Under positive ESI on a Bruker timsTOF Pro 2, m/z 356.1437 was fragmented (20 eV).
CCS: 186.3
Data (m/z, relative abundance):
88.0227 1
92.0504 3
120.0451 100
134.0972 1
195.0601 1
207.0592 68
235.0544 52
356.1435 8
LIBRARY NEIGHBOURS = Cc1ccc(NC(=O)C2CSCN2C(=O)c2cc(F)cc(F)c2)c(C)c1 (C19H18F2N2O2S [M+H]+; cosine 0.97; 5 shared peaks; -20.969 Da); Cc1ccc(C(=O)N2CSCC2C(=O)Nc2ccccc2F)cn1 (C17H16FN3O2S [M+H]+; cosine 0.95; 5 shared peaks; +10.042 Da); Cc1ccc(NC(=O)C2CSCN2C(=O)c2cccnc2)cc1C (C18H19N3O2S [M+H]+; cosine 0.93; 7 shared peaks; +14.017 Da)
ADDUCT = [M+H]+
FORMULA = C19H21N3O2S
GROUPS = amide, thioether, benzene ring, pyridine
SMILES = Cc1ccc(C(=O)N2CSCC2C(=O)Nc2ccc(C)c(C)c2)cn1
